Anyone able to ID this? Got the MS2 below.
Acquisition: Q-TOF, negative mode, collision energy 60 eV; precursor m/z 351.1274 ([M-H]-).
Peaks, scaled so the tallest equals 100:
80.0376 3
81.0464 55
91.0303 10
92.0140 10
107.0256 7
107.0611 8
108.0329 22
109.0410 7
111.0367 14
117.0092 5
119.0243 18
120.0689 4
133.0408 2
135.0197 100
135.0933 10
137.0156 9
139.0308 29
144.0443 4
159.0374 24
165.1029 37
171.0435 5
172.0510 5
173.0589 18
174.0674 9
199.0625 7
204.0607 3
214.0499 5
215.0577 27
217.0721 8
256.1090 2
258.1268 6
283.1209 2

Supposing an [M-H]- ion, M works out to 351.1274 + 1.0073 = 352.1347 Da.
Accurate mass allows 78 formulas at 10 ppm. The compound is C16H18F2N4O3 (-0.1 ppm, 9 rings plus double bonds).
Interpreting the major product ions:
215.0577 C10H7N4O2-, loss of C6H10F2O
165.1029 C9H13N2O-, loss of C7H4F2N2O2
159.0374 C6H5F2N2O-, loss of C10H12N2O2
139.0308 C6H4FN2O-, loss of C10H13FN2O2
135.0197 C6H3N2O2-, loss of C10H14F2N2O
Possible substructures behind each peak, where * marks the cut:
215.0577 *Oc1ccc(NC(=O)c2cn(*)nc2C)cn1
165.1029 *c1cn(C2CCOCC2)nc1C
159.0374 *Nc1ccc(OC(F)F)nc1
135.0197 *Oc1ccc(NC(*)=O)cn1
In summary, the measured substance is Cc1nn(C2CCOCC2)cc1C(=O)Nc1ccc(OC(F)F)nc1, of composition C16H18F2N4O3.
